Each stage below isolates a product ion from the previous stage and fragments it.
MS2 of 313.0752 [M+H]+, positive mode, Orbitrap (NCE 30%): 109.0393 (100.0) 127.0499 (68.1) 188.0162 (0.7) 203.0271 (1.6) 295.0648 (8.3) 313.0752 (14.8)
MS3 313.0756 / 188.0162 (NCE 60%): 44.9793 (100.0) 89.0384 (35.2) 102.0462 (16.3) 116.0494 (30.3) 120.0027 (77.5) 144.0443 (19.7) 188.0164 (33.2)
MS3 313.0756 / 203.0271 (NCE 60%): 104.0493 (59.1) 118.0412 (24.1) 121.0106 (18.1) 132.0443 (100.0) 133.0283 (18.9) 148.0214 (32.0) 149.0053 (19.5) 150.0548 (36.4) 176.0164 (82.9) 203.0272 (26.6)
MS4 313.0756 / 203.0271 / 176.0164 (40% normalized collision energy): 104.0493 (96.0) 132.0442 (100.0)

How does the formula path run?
C15H13N4O2S+, minus C5H7N3O gives C10H6NOS+
C15H13N4O2S+, minus C5H6N2O gives C10H7N2OS+, minus CHN gives C9H6NOS+
Q: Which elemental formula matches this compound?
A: C15H12N4O2S
Q: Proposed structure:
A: Cn1ccc(C(=O)Nc2nc3c(s2)COc2ccccc2-3)n1
